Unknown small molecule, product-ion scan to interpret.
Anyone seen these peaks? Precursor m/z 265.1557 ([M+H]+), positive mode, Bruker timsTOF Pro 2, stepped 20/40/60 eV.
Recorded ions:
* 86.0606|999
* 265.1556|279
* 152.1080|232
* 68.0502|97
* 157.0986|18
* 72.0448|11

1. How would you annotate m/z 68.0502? C4H6N+
2. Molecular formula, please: C14H20N2O3
3. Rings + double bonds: 6
4. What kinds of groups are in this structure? amide; alcohol; secondary amine; benzene ring; pyrrolidine
5. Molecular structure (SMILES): C1(C(=O)NCCOc2cccc(C)c2)CC(O)CN1
